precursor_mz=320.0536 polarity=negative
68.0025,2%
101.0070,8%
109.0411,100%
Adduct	[M-H]-
Formula	C14H15N3O2S2
Rdbe	9
Smiles	O=C(Cc1csc(NC(=O)C2CC2)n1)NCc1cccs1
Instrument	Bruker timsTOF Pro 2
Collision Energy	60 eV
Ccs	176.3
